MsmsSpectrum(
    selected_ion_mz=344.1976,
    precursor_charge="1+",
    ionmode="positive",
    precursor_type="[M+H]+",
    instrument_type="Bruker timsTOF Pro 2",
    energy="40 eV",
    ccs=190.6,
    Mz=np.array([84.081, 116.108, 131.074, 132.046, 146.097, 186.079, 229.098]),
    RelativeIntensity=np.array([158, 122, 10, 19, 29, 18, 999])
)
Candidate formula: C19H25N3O3. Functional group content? amide, phenol, methoxy, benzene ring, piperidine, pyrazole. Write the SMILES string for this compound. c1cc(C(C)C)ccc1-n1cc(O)c(C(=O)N2CCC(OC)CC2)n1.
